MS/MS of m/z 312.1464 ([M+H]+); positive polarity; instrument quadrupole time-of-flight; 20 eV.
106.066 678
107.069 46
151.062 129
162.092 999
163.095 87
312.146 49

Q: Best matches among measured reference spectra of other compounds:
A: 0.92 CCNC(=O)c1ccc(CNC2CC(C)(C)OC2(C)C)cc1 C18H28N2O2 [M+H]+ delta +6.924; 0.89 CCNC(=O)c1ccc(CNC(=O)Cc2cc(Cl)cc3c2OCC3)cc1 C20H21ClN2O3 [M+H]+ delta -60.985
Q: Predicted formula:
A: C16H17N5O2
Q: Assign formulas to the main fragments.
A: 162.092 C10H12NO+, 151.062 C6H7N4O+, 106.066 C7H8N+
Q: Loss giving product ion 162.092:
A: C6H6N4O
Q: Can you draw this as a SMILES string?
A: CCNC(=O)c1ccc(CNc2ncnc3onc(C)c23)cc1
